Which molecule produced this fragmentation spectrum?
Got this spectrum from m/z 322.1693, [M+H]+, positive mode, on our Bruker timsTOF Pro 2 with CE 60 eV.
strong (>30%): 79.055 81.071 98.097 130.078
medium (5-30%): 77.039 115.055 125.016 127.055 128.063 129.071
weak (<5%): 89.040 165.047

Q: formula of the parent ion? C17H25ClN3O+
Major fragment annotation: 98.097 C6H12N+, 81.071 C6H9+, 79.055 C6H7+
For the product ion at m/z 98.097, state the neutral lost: C11H13ClN2O
Deduce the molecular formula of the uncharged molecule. C17H24ClN3O
IHD? 7
Putative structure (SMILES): NC1CCCCC1NC(=O)NC1CC(c2ccc(Cl)cc2)C1
